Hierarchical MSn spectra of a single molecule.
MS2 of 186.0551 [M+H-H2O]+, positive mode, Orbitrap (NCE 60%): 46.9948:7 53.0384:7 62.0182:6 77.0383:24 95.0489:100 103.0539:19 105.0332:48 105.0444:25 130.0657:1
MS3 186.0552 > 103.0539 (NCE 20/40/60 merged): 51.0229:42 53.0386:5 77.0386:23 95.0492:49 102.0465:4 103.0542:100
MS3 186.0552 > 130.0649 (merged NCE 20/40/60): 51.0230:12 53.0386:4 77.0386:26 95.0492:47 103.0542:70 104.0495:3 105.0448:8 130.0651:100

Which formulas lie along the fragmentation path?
C11H8NO2+ -(C2O2)-> C9H8N+
{"formula": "C11H9NO3", "smiles": "C(=O)(O)c1nc(C)oc1-c1ccccc1"}
